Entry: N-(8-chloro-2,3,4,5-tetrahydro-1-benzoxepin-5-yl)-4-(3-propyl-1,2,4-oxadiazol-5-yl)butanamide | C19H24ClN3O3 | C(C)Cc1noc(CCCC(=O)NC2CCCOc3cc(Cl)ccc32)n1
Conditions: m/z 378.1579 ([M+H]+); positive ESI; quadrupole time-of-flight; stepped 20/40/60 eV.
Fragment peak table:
Intense (>30%): 181.0422 [C10H10ClO+]
Moderate (5-30%): 125.0162 [C7H6Cl+], 141.0111 [C7H6ClO+], 145.0658 [C10H9O+], 146.0735, 198.1249 [C9H16N3O2+]
Faint (<5%): 117.0709 [C9H9+], 131.0498 [C9H7O+], 153.0475 [C9H10Cl+], 181.0983, 378.1599 [C19H25ClN3O3+]
